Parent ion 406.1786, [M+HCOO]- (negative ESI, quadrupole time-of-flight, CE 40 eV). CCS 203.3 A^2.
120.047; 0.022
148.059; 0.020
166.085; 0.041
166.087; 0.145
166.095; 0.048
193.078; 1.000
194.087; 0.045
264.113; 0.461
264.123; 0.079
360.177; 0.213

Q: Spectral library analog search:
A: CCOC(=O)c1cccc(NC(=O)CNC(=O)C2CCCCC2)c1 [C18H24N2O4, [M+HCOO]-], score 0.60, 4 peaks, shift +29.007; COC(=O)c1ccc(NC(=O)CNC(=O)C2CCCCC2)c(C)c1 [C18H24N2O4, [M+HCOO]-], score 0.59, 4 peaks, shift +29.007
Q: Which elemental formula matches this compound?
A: C19H24FN3O3
Q: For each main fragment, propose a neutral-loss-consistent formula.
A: 194.087 C10H11FN2O-; 193.078 C10H10FN2O-; 166.087 C9H12NO2-
Q: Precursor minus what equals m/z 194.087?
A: C10H14NO4
Q: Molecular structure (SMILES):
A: CC(NC(=O)C1CCCC1)C(=O)Nc1ccc(F)c(N2CCCC2=O)c1
